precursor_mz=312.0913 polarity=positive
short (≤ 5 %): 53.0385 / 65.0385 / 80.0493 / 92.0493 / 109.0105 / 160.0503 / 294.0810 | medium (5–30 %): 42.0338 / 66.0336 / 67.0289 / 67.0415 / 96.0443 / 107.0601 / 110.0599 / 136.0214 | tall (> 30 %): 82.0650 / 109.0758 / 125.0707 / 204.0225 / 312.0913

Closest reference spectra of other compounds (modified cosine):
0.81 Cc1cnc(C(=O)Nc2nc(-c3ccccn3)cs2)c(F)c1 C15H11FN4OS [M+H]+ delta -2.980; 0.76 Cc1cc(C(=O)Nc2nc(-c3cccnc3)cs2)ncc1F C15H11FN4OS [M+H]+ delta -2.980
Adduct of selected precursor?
[M+H]+
From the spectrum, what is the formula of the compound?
C15H13N5OS
Key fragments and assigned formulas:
204.0225 C9H6N3OS+, 109.0758 C6H9N2+, 107.0601 C6H7N2+
Deduced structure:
Cc1cc(C)nc(C(=O)Nc2nc(-c3ccccn3)cs2)n1
Instrument:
Orbitrap ID-X, MSn scans merged into one pseudo-MS2
Collision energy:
stepped or merged NCE 20/40/45/60
